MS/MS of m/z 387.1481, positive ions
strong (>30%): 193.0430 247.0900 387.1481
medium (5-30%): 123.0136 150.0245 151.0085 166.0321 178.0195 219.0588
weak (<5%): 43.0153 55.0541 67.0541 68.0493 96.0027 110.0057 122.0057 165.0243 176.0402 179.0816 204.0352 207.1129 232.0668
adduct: [M+H]+
formula: C19H22N4O3S
smiles: COc1ccc2sc(N3CCC(N4CC(=O)N(C5CC5)C4=O)CC3)nc2c1
instrument: Orbitrap ID-X, MSn scans merged into one pseudo-MS2
collision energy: merged NCE 20/40/45/60
